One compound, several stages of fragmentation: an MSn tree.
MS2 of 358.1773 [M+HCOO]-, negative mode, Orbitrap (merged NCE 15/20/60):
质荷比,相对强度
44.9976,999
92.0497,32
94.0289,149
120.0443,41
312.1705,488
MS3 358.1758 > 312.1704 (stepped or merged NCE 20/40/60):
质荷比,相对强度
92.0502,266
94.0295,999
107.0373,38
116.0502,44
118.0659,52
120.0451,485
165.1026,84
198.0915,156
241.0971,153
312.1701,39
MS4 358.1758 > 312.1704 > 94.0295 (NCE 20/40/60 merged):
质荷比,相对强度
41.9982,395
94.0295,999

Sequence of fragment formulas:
C19H24N3O4- -(CH2O2)-> C18H22N3O2- -(C13H18N2O)-> C5H4NO-
Question: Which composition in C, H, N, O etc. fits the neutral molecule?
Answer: C18H23N3O2
Question: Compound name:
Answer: 1-[2-(DIMETHYLAMINO)ETHYL]-N-[(3-METHYLPHENYL)METHYL]-6-OXO-1,6-DIHYDROPYRIDINE-3-CARBOXAMIDE
Question: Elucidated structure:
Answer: Cc1cccc(CNC(=O)c2ccc(=O)n(CCN(C)C)c2)c1
